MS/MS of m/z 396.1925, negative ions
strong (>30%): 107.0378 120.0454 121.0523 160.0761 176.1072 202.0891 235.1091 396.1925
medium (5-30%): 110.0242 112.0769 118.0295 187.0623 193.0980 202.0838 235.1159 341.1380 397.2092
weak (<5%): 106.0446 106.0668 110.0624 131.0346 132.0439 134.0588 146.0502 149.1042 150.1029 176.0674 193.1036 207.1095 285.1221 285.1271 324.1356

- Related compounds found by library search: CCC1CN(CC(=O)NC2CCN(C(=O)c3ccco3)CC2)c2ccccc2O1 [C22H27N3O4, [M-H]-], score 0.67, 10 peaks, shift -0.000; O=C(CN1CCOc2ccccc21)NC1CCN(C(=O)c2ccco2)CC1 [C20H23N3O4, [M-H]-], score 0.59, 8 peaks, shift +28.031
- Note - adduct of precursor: [M-H]-
- Identify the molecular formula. C22H27N3O4
- Identify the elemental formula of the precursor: C22H26N3O4-
- Key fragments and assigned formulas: 235.1091 C12H15N2O3-; 202.0891 C12H12NO2-; 193.0980 C10H13N2O2-; 176.1072 C11H14NO-; 160.0761 C10H10NO-; 120.0454 C7H6NO-; 112.0769 C6H10NO-; 107.0378 C6H5NO-
- Give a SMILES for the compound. CC1(C)CN(CC(=O)NC2CCN(C(=O)c3ccco3)CC2)c2ccccc2O1
- Any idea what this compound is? 2-(2,2-dimethyl-3,4-dihydro-2H-1,4-benzoxazin-4-yl)-N-[1-(furan-2-carbonyl)piperidin-4-yl]acetamide
- Which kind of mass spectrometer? Bruker timsTOF Pro 2
- Which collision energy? 40 eV
- CCS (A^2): 204.0
